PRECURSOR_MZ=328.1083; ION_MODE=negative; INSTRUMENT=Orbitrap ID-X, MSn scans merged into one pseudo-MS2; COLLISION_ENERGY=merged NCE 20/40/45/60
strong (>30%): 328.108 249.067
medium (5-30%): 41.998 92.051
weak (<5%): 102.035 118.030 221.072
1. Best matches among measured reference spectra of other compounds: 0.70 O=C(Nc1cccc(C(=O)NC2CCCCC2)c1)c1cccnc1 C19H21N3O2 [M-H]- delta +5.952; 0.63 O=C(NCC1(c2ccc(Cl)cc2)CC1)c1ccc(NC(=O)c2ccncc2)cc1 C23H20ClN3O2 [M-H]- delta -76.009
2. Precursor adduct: [M-H]-
3. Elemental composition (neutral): C20H15N3O2
4. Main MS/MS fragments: 249.067 C15H9N2O2-; 102.035 C7H4N-; 92.051 C6H6N-; 41.998 CNO-
5. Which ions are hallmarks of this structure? 41.998 = cyanate
6. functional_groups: amide, lactam, benzene ring, pyridine
7. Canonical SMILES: O=C(Nc1ccc(N2Cc3ccccc3C2=O)cc1)c1cccnc1
